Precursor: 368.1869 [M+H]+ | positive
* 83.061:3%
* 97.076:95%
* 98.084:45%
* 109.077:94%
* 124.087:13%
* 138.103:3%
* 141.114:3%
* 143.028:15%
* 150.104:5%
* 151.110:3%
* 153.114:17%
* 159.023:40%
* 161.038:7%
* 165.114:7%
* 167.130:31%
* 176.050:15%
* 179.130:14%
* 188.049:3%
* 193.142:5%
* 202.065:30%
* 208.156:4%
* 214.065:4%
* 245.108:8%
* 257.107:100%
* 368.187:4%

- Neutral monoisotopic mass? 367.1790
- What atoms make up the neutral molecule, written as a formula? C15H25N7O2S
- Formula, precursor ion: C15H26N7O2S+
- Assign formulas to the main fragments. 257.107 C10H17N4O2S+; 179.130 C9H15N4+; 167.130 C8H15N4+; 153.114 C7H13N4+; 143.028 C5H7N2OS+; 109.077 C6H9N2+; 98.084 C5H10N2+; 97.076 C5H9N2+
- Elucidated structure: Cc1nc(S(=O)(=O)N2CCN(Cc3n[nH]c(C(C)C)n3)CC2)cn1C
- Which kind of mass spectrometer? Bruker timsTOF Pro 2
- Which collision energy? 40 eV
- Collision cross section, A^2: 185.8
